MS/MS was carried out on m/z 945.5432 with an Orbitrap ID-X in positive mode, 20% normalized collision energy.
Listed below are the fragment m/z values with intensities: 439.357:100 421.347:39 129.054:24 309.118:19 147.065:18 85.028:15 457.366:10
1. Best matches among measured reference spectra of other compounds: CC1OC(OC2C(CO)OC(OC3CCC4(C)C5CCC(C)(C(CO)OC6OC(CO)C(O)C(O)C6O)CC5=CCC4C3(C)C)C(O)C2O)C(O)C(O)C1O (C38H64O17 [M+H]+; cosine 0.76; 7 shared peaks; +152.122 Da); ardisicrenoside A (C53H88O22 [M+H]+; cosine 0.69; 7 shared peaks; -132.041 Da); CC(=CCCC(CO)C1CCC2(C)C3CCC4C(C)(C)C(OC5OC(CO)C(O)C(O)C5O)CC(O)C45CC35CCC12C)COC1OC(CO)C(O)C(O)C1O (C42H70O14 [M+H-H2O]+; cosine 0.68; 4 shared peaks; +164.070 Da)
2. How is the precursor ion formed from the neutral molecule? [M+H]+
3. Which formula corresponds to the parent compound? C48H80O18
4. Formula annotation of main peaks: 457.366 C30H49O3+; 439.357 C30H47O2+; 421.347 C30H45O+; 147.065 C6H11O4+; 85.028 C4H5O2+
5. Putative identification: Nepasaikosaponin k
6. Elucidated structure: CC1OC(OC2C(COC3OC(CO)C(O)C(O)C3O)OC(OC3CCC4(C)C(CCC5(C)C4CC=C4C6CC(C)(C)CCC6(CO)C(O)CC45C)C3(C)CO)C(O)C2O)C(O)C(O)C1O
